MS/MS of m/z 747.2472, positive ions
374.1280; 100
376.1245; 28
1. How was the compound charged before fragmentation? [2M+H]+
2. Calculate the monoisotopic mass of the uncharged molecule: 373.1193
3. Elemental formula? C19H20ClN3O3
4. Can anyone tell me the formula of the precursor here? C38H41Cl2N6O6+
5. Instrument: Bruker timsTOF Pro 2
6. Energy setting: 20 eV
7. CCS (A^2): 274.0
